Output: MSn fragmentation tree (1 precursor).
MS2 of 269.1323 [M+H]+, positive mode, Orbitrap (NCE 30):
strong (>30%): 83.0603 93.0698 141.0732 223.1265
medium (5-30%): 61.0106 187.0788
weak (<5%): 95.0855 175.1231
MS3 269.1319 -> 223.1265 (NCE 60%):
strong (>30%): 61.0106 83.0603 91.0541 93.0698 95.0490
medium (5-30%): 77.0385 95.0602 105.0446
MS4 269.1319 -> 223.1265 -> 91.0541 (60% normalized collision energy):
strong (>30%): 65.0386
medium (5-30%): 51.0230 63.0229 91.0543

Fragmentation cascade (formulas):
C13H21N2O2S+ -(CH2O2)-> C12H19N2S+ -(C5H12N2S)-> C7H7+
What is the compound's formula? C13H20N2O2S
Suggested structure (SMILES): CSCC1CCC(C(=O)O)(n2cc(C)cn2)CC1
